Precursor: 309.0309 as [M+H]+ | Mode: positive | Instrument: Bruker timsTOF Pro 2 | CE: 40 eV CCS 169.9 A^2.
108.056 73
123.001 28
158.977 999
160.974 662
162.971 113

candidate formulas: C9H13N2O6PS (+1.4 ppm), C13H10Cl2N4O (+1.5 ppm), C12H4N8OS (+2.4 ppm), C10H14FN2O2PS2 (+5.8 ppm); 86 CHNOPSFCl formulas within 10 ppm
formula: C13H10Cl2N4O
fragments: 158.977 C7H5Cl2+
smiles: Cn1ncc2c(=O)n(Cc3ccc(Cl)cc3Cl)cnc21
